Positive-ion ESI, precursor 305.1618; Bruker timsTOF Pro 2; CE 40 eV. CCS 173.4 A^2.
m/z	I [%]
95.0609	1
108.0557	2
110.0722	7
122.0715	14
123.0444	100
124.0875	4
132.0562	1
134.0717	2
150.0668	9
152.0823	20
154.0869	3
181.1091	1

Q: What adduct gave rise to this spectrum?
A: [M+H]+
Q: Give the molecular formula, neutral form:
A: C15H20N4O3
Q: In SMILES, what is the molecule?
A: Cc1cc(C(=O)N(C)CC2OCCC2c2ncn[nH]2)oc1C
